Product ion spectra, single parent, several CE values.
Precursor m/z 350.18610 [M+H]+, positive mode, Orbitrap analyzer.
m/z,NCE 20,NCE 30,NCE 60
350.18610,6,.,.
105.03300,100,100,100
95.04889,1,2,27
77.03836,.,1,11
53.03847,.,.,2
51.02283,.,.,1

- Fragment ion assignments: 105.03300 C7H5O+; 77.03836 C6H5+
- What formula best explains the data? C21H23N3O2
- Structure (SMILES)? CCCCCCn1c(O)c(N=NC(=O)c2ccccc2)c2ccccc21
